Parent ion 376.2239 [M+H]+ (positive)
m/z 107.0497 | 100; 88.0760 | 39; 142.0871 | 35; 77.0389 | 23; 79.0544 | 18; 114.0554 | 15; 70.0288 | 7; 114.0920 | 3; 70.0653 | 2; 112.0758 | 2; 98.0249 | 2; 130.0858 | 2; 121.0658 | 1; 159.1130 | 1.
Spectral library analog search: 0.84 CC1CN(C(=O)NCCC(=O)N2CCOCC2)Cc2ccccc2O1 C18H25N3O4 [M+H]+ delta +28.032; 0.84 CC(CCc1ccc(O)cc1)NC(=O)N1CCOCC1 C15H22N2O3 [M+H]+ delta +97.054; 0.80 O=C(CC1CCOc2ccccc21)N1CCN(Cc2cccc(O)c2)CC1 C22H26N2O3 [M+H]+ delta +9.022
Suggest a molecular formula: C20H29N3O4
Precursor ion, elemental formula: C20H30N3O4+
Interpreted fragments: 142.0871 C7H12NO2+, 107.0497 C7H7O+, 88.0760 C4H10NO+
Structural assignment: O=C(NCCC(=O)N1CCOCC1)NCc1ccccc1OC1CCCC1
Instrument: Bruker timsTOF Pro 2
Energy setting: 60 eV
Collision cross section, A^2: 194.3
